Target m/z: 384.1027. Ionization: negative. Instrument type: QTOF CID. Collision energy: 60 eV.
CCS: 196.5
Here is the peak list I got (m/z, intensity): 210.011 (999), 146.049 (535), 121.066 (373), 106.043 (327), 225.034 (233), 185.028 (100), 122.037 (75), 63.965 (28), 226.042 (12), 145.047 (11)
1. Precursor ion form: [M-H]-
2. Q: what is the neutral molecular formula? C19H19N3O4S
3. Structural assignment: COc1ccc(S(=O)(=O)Nc2nnc(-c3ccc4c(c3)CCC4)o2)c(C)c1
